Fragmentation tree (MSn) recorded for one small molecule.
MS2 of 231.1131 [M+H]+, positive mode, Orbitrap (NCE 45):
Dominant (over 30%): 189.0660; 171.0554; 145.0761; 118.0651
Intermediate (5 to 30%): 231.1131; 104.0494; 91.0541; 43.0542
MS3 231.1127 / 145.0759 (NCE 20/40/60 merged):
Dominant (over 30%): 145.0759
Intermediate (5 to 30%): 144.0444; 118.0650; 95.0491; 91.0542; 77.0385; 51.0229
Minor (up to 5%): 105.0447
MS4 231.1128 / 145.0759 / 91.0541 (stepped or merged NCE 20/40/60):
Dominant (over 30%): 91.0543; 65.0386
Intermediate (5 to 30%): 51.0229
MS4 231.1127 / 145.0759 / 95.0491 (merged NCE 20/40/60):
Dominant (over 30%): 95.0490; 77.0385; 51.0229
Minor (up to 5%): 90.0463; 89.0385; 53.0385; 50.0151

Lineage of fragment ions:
C13H15N2O2+, minus C4H6O2 gives C9H9N2+, minus C2H2N2 gives C7H7+
Which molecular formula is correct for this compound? C13H14N2O2. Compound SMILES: CC(C)c1c(C(=O)O)cnn1-c1ccccc1.
